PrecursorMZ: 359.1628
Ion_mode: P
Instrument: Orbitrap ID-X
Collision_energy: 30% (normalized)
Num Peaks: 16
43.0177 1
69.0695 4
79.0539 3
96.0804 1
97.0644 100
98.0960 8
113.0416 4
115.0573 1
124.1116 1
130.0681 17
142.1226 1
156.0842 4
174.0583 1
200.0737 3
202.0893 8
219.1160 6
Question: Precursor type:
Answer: [M+H]+
Question: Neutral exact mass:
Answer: 358.1562
Question: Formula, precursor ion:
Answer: C16H27N2O5S+
Question: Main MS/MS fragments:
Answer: 219.1160 C9H19N2O2S+, 202.0893 C9H16NO2S+, 156.0842 C8H14NS+, 130.0681 C6H12NS+, 113.0416 C6H9S+, 98.0960 C6H12N+, 97.0644 C6H9O+, 69.0695 C5H9+
Question: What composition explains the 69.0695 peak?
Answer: C5H9+
Question: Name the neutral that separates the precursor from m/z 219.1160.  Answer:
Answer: C7H8O3
Question: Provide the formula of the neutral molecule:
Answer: C16H26N2O5S
Question: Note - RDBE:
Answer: 5
Question: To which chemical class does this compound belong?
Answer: Carboxylic acids and derivatives / Amino acids, peptides, and analogues
Question: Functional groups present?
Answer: carboxylic acid; amide; primary amine; thioether
Question: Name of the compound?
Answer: Cilastatin
Question: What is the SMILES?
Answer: CC1(C)CC1C(=O)NC(=CCCCCSCC(N)C(=O)O)C(=O)O
